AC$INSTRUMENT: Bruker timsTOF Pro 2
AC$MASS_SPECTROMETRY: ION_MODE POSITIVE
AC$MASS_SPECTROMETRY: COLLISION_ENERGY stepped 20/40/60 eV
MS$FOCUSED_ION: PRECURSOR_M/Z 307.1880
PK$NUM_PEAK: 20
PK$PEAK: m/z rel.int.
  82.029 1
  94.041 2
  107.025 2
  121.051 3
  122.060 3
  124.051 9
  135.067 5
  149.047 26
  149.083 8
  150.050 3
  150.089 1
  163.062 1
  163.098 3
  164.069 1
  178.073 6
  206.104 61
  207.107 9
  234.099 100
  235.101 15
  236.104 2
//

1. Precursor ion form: [M+H]+
2. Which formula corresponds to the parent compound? C14H22N6O2
3. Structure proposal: CCN(CC(=O)NC(C)(C)C)c1nc2c(cnn2C)c(=O)[nH]1
